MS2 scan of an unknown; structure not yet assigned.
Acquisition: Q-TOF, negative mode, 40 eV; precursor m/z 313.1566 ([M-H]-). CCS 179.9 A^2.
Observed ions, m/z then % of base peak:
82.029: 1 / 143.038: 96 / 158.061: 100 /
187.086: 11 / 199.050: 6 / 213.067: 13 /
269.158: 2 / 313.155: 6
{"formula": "C18H22N2O3", "smiles": "COc1cc(CNC(=O)C2(C)CCOCC2)c2ccccc2n1"}
